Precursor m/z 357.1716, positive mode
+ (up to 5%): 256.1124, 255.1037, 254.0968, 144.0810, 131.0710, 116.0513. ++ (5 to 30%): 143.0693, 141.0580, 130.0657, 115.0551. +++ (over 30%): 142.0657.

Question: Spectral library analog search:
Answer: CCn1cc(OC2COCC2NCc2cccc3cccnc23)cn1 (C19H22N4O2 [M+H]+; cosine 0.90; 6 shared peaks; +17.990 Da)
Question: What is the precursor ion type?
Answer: [M+H]+
Question: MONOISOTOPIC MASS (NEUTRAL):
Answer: 356.1637
Question: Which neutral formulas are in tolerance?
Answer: C22H20N4O (+1.7 ppm), C15H30Cl2N2O3 (+2.7 ppm), C21H25ClN2O (-3.4 ppm), C18H26ClFN2O2 (-6.6 ppm); 61 CHNOPSFCl formulas within 10 ppm
Question: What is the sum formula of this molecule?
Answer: C22H20N4O
Question: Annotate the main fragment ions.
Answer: 144.0810 C10H10N+, 142.0657 C10H8N+, 141.0580 C10H7N+, 130.0657 C9H8N+, 115.0551 C9H7+
Question: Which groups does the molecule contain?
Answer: tertiary amine, benzene ring, pyridine
Question: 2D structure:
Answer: Cc1nnc(C2Cc3ccccc3CN2Cc2cccc3cccnc23)o1
Question: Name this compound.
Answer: 8-{[3-(5-methyl-1,3,4-oxadiazol-2-yl)-1,2,3,4-tetrahydroisoquinolin-2-yl]methyl}quinoline
Question: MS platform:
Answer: Bruker timsTOF Pro 2
Question: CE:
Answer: 60 eV
Question: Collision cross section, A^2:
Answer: 181.6
